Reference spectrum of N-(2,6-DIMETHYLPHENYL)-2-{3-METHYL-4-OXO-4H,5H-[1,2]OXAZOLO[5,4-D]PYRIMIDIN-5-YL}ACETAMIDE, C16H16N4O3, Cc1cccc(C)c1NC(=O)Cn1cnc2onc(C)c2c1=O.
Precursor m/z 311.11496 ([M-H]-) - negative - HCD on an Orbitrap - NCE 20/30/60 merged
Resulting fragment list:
M/Z: 65.99788, 107.01181, 123.01945, 149.02242, 150.03022, 164.04620, 311.11567
Abund: 50, 38, 25, 59, 97, 57, 100
